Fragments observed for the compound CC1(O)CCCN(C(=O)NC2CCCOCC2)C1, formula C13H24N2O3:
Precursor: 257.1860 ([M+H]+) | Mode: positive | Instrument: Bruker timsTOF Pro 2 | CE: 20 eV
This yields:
257.186 56 C13H25N2O3+
239.176 64 C13H23N2O2+
142.087 25 C7H12NO2+
141.103 7 C7H13N2O+
124.077 12 C7H10NO+
116.108 27 C6H14NO+
99.081 6 C6H11O+
98.097 100 C6H12N+
81.070 4 C6H9+
Collision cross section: 157.4
